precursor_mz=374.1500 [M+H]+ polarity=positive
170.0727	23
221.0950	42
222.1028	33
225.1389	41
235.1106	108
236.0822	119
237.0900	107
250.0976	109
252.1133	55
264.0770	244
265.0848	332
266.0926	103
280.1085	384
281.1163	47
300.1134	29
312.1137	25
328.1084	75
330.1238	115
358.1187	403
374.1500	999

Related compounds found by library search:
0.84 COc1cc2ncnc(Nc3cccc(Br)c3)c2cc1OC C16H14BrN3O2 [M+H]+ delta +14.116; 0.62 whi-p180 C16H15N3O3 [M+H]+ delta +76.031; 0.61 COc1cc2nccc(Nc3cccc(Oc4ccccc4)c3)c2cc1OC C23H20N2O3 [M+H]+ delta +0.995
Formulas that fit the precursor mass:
C22H19N3O3 (+0.2 ppm), C14H29ClFN3OS2 (+0.7 ppm), C11H24FN5O6S (-1.1 ppm); 46 CHNOPSFCl formulas within 5 ppm
MolecularFormula:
C22H19N3O3
To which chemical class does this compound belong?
Benzene and substituted derivatives / Diphenylethers
Structural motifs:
methoxy; aniline nitrogen; benzene ring; pyrimidine
Resolved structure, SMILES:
COc1cc2ncnc(Nc3ccc(Oc4ccccc4)cc3)c2cc1OC
Instrument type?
Orbitrap ID-X
Collision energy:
NCE 20/60 merged
